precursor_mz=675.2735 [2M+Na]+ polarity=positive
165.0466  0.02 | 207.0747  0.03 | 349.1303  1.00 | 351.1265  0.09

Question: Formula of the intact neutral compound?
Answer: C14H22N4O3S
Question: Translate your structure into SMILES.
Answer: CCc1nc(CNC(=O)NC2CCCN(C(=O)OC)C2)cs1
Question: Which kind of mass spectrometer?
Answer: Bruker timsTOF Pro 2
Question: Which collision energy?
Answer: 40 eV
Question: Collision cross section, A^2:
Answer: 245.7
